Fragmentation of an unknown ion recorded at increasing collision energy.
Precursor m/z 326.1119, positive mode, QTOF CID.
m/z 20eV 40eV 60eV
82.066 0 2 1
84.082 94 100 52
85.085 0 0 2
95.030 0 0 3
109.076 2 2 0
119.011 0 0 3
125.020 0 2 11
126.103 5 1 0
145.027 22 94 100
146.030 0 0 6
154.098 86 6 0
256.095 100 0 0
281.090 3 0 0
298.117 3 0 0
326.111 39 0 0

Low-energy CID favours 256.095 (C13H13F3NO+), whereas high-energy CID favours 145.027 (C7H4F3+).
{"adduct": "[M+H]+", "fragments": "256.095 C13H13F3NO+, 145.027 C7H4F3+, 125.020 C7H3F2+, 84.082 C5H10N+", "formula": "C15H14F3N3O2", "smiles": "c1(F)cc(F)c(CC(=O)N2CCCCC2c2ncon2)cc1F"}
